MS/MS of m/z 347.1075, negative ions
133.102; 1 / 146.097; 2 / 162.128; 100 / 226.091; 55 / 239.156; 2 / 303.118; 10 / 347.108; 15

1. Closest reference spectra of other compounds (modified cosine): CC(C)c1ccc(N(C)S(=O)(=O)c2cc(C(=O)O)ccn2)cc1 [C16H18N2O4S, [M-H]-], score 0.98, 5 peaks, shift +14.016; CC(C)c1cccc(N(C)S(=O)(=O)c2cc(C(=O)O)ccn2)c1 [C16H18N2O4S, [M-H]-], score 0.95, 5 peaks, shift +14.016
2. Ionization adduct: [M-H]-
3. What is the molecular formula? C17H20N2O4S
4. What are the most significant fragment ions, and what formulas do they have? 303.118 C16H19N2O2S-, 226.091 C11H16NO2S-, 162.128 C11H16N-
5. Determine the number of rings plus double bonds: 9
6. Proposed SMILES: c1cc(C(=O)O)cc(S(=O)(=O)N(C)c2ccc(C(C)(C)C)cc2)n1
7. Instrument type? Bruker timsTOF Pro 2
8. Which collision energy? stepped 20/40/60 eV
9. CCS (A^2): 181.1
